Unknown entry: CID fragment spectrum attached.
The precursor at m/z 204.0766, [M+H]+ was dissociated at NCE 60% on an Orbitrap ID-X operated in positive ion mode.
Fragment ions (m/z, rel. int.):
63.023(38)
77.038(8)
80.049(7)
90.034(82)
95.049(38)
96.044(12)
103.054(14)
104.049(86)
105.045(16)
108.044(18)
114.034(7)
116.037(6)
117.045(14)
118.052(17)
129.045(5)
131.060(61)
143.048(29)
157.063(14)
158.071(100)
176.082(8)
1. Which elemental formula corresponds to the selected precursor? C10H10N3O2+
2. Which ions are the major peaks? 158.071 C9H8N3+; 90.034 C6H4N+; 63.023 C5H3+
3. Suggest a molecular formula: C10H9N3O2
4. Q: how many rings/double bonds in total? 8
5. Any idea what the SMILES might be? Cn1cc(-c2ccc(C(=O)O)nc2)cn1
